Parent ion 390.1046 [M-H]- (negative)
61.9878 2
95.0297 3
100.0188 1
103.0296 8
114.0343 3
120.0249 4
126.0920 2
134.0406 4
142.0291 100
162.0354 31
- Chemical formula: C22H15F2N3O2
- Looking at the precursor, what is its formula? C22H14F2N3O2-
- Key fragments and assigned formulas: 142.0291 C9H4NO-; 134.0406 C8H5FN-; 120.0249 C7H3FN-; 103.0296 C6H3N2-; 95.0297 C6H4F-
- Annotated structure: O=C(NC(c1cccc(F)c1)c1ccccn1)c1cc(=O)[nH]c2ccc(F)cc12
- MS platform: Orbitrap ID-X
- CE: NCE 60
